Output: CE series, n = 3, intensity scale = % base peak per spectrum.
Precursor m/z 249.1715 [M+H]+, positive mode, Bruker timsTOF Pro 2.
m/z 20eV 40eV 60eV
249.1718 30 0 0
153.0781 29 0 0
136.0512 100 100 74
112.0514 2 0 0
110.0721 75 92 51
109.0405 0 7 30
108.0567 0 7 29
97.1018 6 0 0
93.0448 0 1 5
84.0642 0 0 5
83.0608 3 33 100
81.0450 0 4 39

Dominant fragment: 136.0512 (C6H6N3O+) at low energy, 83.0608 (C4H7N2+) at high energy.
Fragments: 153.0781 C6H9N4O+; 136.0512 C6H6N3O+; 110.0721 C5H8N3+; 108.0567 C5H6N3+; 83.0608 C4H7N2+; 81.0450 C4H5N2+
Formula: C13H20N4O
Smiles: Cc1ncc(NC(=O)NC(C)(C)C2CCC2)cn1
